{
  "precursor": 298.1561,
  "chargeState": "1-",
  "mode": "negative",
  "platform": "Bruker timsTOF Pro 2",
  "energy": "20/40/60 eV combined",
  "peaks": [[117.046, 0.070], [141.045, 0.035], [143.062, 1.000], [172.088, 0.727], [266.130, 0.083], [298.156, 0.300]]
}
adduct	[M-H]-
neutral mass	299.1634
candidate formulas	C17H21N3O2 (0.0 ppm), C13H17N9 (+9.0 ppm), C12H27FNO4P (-9.3 ppm); 24 CHNOPSFCl formulas within 10 ppm
formula	C17H21N3O2
fragments	266.130 C16H16N3O-; 172.088 C10H10N3-; 143.062 C9H7N2-; 141.045 C9H5N2-; 117.046 C7H5N2-
neutral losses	CH4O (methanol) to 266.130
smiles	c1ccc2[nH]c(C3CN(C(=O)CC4(OC)CCC4)C3)nc2c1
name	1-[3-(1H-1,3-benzodiazol-2-yl)azetidin-1-yl]-2-(1-methoxycyclobutyl)ethan-1-one
